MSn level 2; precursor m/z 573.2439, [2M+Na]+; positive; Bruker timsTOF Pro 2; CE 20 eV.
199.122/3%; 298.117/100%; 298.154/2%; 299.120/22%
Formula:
C14H17N3O3
Rings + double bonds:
8
Structure, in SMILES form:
c1cc(-c2nc(CCNC(=O)NC)co2)ccc1OC
